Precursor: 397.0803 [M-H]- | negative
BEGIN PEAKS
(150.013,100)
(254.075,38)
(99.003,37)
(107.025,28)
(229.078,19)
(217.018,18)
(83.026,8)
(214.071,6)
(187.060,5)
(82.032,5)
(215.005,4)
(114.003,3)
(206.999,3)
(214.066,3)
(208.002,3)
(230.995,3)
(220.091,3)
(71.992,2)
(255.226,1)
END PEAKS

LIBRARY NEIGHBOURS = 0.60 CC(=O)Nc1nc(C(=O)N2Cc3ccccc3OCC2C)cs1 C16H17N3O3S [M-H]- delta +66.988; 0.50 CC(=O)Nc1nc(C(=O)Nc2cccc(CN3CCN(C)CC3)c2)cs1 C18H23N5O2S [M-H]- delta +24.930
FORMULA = C19H18N4O2S2
GROUPS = amide; benzene ring; thiazole
NAME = 2-acetamido-N-(6-phenyl-4,5,6,7-tetrahydro-1,3-benzothiazol-2-yl)-1,3-thiazole-4-carboxamide
SMILES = c1cccc(C2CCc3nc(NC(=O)c4csc(NC(C)=O)n4)sc3C2)c1
INSTRUMENT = Bruker timsTOF Pro 2
COLLISION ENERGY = 60 eV
CCS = 205.7
